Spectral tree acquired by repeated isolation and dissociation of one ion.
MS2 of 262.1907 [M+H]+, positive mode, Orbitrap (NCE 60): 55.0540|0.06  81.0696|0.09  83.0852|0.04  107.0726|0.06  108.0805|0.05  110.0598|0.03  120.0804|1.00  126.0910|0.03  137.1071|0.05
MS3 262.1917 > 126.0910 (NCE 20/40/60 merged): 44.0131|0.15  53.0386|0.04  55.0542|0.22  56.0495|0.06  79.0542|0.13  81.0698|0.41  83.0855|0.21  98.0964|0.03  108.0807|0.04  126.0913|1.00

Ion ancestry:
C15H24N3O+ -(C8H12N2)-> C7H12NO+
Formula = C15H23N3O
Smiles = c1cc(C)c(CCNC(=O)C2CCC(N)CC2)cn1
